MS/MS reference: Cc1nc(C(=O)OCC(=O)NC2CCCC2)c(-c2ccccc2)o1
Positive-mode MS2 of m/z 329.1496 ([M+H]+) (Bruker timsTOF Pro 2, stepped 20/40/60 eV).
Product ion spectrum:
strong (>30%): 105.034 186.056 [C11H8NO2+]
medium (5-30%): 77.039 [C6H5+] 103.054 130.066 [C9H8N+] 158.061 [C10H8NO+]
weak (<5%): 329.150 [C18H21N2O4+]
CCS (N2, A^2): 183.0
